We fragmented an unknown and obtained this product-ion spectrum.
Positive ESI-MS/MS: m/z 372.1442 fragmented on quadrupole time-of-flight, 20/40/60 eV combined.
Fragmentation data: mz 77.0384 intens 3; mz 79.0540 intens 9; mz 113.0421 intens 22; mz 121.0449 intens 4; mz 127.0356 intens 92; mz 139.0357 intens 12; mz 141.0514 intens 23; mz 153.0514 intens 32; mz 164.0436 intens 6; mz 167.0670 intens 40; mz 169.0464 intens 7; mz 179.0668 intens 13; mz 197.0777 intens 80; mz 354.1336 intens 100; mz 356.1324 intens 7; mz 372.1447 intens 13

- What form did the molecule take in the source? [M+H]+
- Neutral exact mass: 371.1367
- Which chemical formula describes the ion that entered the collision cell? C18H24F2NO3S+
- Composition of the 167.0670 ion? C10H9F2+
- Losses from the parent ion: H2O (water) to 354.1336
- what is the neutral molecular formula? C18H23F2NO3S
- Suggested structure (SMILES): O=C(NCC1(O)CCSCC1)C1(c2ccc(F)cc2F)CCOCC1
- Identify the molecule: 4-(2,4-difluorophenyl)-N-[(4-hydroxythian-4-yl)methyl]oxane-4-carboxamide
